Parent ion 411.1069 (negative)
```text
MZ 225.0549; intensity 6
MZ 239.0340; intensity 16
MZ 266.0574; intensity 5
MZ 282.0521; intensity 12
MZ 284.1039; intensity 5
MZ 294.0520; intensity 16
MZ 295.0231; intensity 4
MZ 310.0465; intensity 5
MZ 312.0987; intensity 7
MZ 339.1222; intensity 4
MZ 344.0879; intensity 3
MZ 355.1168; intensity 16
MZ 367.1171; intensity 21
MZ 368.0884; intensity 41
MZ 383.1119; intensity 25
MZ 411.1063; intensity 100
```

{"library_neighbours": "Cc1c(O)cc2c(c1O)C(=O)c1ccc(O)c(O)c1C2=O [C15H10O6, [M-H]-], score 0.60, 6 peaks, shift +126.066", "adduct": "[M-H]-", "candidate_formulas": "C14H25Cl2F3N2O4 (-0.4 ppm), C26H20O3S (+2.1 ppm), C14H21F5O8 (-3.6 ppm), C22H20O8 (-4.0 ppm), C10H27Cl2FN8S2 (-4.7 ppm); 112 CHNOPSFCl formulas within 5 ppm", "formula": "C22H20O8", "fragments": "383.1119 C21H19O7-; 368.0884 C20H16O7-; 367.1171 C21H19O6-; 355.1168 C20H19O6-; 294.0520 C17H10O5-", "np_class": "Polyketides > Xanthones", "groups": "phenol; alcohol; benzene ring", "smiles": "CC(C)(O)CCc1ccc(O)c2c(=O)c3c(O)c4c(cc3oc12)OC1OC=CC41O", "name": "Austocystin D", "reported_from": "Aspergillus ustus", "instrument": "Orbitrap ID-X", "collision_energy": "stepped or merged NCE 20/45/60"}
